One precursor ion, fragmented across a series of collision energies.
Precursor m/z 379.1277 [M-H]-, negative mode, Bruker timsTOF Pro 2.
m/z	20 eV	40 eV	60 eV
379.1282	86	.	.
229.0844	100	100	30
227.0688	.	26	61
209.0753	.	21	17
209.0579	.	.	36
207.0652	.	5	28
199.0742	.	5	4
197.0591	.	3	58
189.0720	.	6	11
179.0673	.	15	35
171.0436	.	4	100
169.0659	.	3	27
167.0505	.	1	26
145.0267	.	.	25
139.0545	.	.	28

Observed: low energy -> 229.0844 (C12H12F3O-) base peak; high energy -> 171.0436 (C9H6F3-) base peak.
Assign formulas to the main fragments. 229.0844 C12H12F3O-; 227.0688 C12H10F3O-; 209.0579 C12H8F3-; 197.0591 C11H8F3-; 189.0720 C12H10FO-; 179.0673 C11H9F2-; 171.0436 C9H6F3-; 169.0659 C12H9O-
Assigned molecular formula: C19H19F3N2O3
SMILES: COc1ccc(NC(=O)C2(c3cccc(C(F)(F)F)c3)CCOCC2)cn1
So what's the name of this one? N-(6-methoxypyridin-3-yl)-4-[3-(trifluoromethyl)phenyl]oxane-4-carboxamide
